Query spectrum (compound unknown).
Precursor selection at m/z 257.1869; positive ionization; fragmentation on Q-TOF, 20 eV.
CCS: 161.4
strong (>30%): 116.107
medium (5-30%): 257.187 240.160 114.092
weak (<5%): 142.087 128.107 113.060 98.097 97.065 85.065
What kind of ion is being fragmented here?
[M+H]+
Anyone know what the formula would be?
C13H24N2O3
Please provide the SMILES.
CC1(C)CN(C(=O)C2(CN)CCOCC2)CCO1
